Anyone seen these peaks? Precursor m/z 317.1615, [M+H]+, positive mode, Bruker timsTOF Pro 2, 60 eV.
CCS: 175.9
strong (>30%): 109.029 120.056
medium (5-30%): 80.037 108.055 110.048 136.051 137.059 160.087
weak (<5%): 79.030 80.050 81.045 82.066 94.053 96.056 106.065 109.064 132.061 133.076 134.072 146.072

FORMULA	C16H20N4O3
SMILES	COC1CC(CNC(=O)c2cocc2C)N(c2ccncn2)C1
NAME	N-{[(2R,4R)-4-methoxy-1-(pyrimidin-4-yl)pyrrolidin-2-yl]methyl}-4-methylfuran-3-carboxamide
